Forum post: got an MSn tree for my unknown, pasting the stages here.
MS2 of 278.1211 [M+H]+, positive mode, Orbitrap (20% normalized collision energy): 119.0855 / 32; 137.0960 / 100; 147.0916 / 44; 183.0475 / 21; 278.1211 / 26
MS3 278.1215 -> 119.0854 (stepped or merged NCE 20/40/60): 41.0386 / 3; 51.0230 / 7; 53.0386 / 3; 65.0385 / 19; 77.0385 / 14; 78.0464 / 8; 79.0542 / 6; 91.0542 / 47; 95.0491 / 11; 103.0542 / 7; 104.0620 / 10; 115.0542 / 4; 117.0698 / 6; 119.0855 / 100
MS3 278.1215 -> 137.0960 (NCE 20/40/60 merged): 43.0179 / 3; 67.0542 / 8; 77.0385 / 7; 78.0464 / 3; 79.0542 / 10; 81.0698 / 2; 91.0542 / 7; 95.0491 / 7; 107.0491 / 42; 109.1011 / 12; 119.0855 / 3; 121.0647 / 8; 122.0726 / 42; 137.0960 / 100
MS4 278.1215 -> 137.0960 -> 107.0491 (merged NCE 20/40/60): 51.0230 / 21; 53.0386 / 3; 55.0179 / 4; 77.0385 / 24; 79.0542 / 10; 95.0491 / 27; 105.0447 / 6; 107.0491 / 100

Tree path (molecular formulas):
C15H20NO2S+ -(C6H9NO2S)-> C9H11+
Neutral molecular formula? C15H19NO2S
Assigned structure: c1(C)cc(C)n(S(=O)(=O)c2c(C)cc(C)cc2C)c1
